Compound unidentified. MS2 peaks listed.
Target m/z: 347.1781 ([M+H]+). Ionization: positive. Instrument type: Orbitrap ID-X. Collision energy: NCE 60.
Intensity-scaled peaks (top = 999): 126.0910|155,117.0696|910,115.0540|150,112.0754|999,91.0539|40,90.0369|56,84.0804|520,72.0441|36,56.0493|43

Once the [M+H]+ adduct is accounted for, M = 347.1781 - 1.0073 = 346.1708 Da.
Elemental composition C19H26N2O2S (-2.0 ppm, RDBE 8), picked from 29 formulas within 5 ppm.
Proposed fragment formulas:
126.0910 C7H12NO+, loss of C12H15NOS
117.0696 C9H9+, loss of C10H18N2O2S
115.0540 C9H7+, loss of C10H20N2O2S
112.0754 C6H10NO+, loss of C13H17NOS
91.0539 C7H7+, loss of C12H20N2O2S; benzyl/tropylium
90.0369 C3H8NS+, loss of C16H19NO2
84.0804 C5H10N+, loss of C14H17NO2S; tetrahydropyridinium (piperidine type)
72.0441 C3H6NO+, loss of C16H21NOS
56.0493 C3H6N+, loss of C16H21NO2S
Fragments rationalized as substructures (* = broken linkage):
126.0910 *C1CCN(C(C)=O)CC1
117.0696 *CCC(*)c1ccccc1
115.0540 *CCC(*)c1ccccc1
91.0539 *C(*)c1ccccc1
We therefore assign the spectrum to c1cccc(C2CCN(C(=O)C3CCN(C(C)=O)CC3)CCS2)c1, a compound of formula C19H26N2O2S.
